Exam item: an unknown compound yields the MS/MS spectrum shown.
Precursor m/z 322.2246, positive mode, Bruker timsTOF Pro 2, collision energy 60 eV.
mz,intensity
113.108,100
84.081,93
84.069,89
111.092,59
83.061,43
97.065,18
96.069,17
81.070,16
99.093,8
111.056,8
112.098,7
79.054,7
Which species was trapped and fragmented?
[M+H]+
How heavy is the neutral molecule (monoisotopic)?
321.2165
What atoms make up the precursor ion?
C16H28N5O2+
Formula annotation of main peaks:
113.108 C6H13N2+, 84.081 C5H10N+, 84.069 C4H8N2+
State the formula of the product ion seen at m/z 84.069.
C4H8N2+
Fragment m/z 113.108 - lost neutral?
C10H15N3O2
Assigned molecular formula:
C16H27N5O2
Calculate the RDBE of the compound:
6
Which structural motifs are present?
tertiary amine; urea; piperazine; imidazole
Proposed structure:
CCN1CCN(C(=O)NCCC2CCCO2)CC1c1ncc[nH]1
